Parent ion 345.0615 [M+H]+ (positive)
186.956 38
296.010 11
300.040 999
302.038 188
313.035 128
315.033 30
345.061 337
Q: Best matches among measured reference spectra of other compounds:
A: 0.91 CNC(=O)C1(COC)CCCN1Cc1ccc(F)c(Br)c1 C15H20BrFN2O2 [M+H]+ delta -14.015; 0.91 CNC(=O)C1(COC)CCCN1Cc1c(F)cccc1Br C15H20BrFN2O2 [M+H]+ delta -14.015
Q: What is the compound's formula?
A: C14H18BrFN2O2
Q: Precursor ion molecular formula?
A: C14H19BrFN2O2+
Q: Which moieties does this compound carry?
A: amide; methoxy; tertiary amine; benzene ring; pyrrolidine; aryl fluoride; aryl bromide
Q: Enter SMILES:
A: COCC1(C(N)=O)CCCN1Cc1cccc(Br)c1F
Q: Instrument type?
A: Bruker timsTOF Pro 2
Q: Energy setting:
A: 20 eV
Q: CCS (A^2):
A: 167.7
